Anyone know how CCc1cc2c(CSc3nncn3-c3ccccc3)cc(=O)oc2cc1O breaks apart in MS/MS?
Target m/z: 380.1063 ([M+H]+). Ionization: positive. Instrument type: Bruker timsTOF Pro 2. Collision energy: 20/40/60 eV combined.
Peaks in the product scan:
[(77.0383; 6) <C6H5+>; (91.0539; 8) <C7H7+>; (146.0714; 66) <C8H8N3+>; (151.0215; 5); (175.0747; 9) <C11H11O2+>; (176.0278; 24) <C8H6N3S+>; (177.0340; 13); (178.0078; 13); (178.0436; 9) <C8H8N3S+>; (206.0033; 42); (207.0476; 10) <C11H11O2S+>; (235.0432; 17) <C12H11O3S+>; (380.1072; 100) <C20H18N3O3S+>]
Collision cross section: 185.9
